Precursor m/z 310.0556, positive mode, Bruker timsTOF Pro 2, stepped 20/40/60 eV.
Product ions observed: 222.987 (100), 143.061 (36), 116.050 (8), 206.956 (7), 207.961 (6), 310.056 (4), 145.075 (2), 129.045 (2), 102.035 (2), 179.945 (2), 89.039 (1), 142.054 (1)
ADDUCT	[M+H]+
FORMULA	C13H16BrN3O
RDBE	7
SMILES	CC(C)NC(=O)CN(C)c1ccc(C#N)cc1Br
